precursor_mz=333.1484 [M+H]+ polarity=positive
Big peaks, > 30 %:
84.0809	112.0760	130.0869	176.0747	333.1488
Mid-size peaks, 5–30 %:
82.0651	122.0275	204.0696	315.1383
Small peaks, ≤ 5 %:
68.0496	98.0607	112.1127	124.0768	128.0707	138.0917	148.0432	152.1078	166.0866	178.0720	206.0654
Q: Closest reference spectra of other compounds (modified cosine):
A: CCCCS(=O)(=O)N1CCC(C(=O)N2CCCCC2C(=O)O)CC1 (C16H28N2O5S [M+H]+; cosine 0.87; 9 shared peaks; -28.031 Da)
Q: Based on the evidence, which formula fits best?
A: C14H24N2O5S
Q: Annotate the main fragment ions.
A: 176.0747 C7H14NO2S+, 130.0869 C6H12NO2+, 122.0275 C3H8NO2S+, 112.0760 C6H10NO+, 84.0809 C5H10N+
Q: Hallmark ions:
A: 84.0809 = tetrahydropyridinium (piperidine type)
Q: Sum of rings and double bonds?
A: 4
Q: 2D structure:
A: CCS(=O)(=O)N1CCC(C(=O)N2CCCC(C(=O)O)C2)CC1
Q: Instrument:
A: Bruker timsTOF Pro 2
Q: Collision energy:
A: 20/40/60 eV combined
Q: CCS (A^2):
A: 171.1
